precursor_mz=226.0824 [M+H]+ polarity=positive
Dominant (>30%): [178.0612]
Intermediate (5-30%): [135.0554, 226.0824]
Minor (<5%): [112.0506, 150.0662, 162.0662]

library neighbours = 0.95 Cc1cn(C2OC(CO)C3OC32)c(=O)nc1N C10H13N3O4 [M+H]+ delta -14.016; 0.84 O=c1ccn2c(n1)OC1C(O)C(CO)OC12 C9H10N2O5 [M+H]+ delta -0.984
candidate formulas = C9H11N3O4 (+0.7 ppm), C9H17ClFNS (-1.3 ppm), C7H13F2N3OS (+1.7 ppm), C6H12FN3O5 (-4.3 ppm)
formula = C9H11N3O4
precursor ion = C9H12N3O4+
fragments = 178.0612 C8H8N3O2+, 162.0662 C8H8N3O+, 135.0554 C7H7N2O+
class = Organic oxygen compounds > Organooxygen compounds > Ethers
smiles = N=c1ccn2c(n1)OC1C(O)C(CO)OC12
instrument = Orbitrap ID-X
collision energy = NCE 30%
